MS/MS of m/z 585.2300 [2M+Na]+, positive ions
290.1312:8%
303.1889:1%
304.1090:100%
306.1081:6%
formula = C13H19N3O2S
fragments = 304.1090 C13H19N3NaO2S+
instrument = Bruker timsTOF Pro 2
collision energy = 40 eV
ccs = 239.2
